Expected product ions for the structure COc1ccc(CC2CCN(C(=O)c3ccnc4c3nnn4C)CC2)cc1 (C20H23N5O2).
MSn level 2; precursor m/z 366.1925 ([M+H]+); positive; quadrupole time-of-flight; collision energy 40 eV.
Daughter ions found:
{"peakList": [[78.035, 126], [105.045, 26], [121.066, 372], [133.052, 40], [147.081, 65], [161.046, 1000], [161.097, 22], [179.057, 42], [190.073, 41], [204.139, 24], [366.193, 84]]}
